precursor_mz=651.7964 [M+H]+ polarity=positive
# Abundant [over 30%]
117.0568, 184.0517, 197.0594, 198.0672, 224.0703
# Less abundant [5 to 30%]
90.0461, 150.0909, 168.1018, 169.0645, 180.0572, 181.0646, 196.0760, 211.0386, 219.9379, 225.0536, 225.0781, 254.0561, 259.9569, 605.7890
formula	C15H12I3NO4
fragments	605.7890 C14H11I3NO2+, 259.9569 C8H7INO+, 219.9379 C6H5IO+
np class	Amino acids and Peptides / Small peptides / Aminoacids
groups	carboxylic acid, phenol, primary amine, benzene ring
smiles	Ic1cc(Oc2c(I)cc(CC(N)C(=O)O)cc2I)ccc1O
name	liothyronine
instrument	Orbitrap ID-X
collision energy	stepped or merged NCE 20/30/60
